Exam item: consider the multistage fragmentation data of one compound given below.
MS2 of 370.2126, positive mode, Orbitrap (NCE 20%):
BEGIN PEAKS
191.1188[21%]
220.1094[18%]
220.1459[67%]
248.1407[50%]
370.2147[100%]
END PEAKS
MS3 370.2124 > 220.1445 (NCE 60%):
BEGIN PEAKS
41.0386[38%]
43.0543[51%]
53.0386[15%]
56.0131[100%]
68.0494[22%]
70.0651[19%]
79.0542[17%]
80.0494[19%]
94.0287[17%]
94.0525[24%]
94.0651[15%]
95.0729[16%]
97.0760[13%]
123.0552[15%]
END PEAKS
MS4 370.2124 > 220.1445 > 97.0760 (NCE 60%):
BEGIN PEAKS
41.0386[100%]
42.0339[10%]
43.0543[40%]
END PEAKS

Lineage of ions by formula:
C21H28N3O3+ -(C9H10O2)-> C12H18N3O+ -(C7H9NO)-> C5H9N2+
Q: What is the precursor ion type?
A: [M+H]+
Q: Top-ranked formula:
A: C21H27N3O3
Q: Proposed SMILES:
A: Cc1ccc(C)c(OCC(=O)N2CCC3CCC32c2nnc(C(C)C)o2)c1
